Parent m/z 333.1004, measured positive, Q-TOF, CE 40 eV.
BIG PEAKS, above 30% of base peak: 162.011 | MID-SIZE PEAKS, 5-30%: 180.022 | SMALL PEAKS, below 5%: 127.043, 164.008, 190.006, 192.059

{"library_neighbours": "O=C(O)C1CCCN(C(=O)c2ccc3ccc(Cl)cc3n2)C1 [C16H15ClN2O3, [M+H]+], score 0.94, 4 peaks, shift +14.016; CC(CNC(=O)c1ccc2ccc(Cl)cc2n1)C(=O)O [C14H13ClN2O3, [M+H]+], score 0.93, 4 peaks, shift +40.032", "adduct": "[M+H]+", "formula": "C17H17ClN2O3", "precursor_ion": "C17H18ClN2O3+", "fragments": "162.011 C9H5ClN+", "smiles": "CC(CN(C(=O)c1ccc2ccc(Cl)cc2n1)C1CC1)C(=O)O"}
